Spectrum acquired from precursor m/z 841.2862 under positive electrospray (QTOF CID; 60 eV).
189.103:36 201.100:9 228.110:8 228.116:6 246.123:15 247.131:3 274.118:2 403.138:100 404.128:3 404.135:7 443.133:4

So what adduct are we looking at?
[2M+H]+
Elemental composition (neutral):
C20H19F3N4O3
Compound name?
2-{[2-(2-oxopyrrolidin-1-yl)phenyl]amino}-N-{[(2,3,4-trifluorophenyl)carbamoyl]methyl}acetamide
Any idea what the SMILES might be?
O=C(CNc1ccccc1N1CCCC1=O)NCC(=O)Nc1ccc(F)c(F)c1F
